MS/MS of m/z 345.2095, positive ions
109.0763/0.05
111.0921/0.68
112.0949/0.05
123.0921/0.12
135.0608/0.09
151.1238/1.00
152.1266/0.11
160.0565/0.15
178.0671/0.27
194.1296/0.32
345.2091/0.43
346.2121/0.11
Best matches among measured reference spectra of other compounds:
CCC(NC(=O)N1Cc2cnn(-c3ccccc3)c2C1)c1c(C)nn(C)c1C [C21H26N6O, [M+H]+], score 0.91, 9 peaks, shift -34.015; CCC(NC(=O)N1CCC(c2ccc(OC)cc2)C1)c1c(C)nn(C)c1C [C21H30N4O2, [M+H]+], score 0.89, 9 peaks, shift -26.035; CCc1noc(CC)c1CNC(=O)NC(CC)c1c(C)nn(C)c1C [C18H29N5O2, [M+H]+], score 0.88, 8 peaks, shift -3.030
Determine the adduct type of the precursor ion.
[M+H]+
Which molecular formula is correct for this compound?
C19H25FN4O
Major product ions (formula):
194.1296 C10H16N3O+; 178.0671 C10H9FNO+; 111.0921 C6H11N2+
Output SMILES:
c1(F)ccc2c(c1)CCN(C(=O)NC(CC)c1c(C)nn(C)c1C)C2
Identify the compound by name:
6-fluoro-N-[1-(1,3,5-trimethyl-1H-pyrazol-4-yl)propyl]-1,2,3,4-tetrahydroisoquinoline-2-carboxamide
Instrument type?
Bruker timsTOF Pro 2
Energy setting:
20/40/60 eV combined
Collision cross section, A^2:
186.9
